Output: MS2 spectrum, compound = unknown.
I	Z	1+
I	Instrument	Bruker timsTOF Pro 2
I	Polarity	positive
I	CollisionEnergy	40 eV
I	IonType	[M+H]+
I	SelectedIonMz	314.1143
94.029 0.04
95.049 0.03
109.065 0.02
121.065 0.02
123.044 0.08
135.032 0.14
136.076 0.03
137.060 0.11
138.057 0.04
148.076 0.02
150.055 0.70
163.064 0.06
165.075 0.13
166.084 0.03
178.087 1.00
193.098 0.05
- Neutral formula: C16H15N3O4
- Connectivity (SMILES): COc1ccc2c(c1)N(Cc1nc(-c3ccco3)no1)CCO2
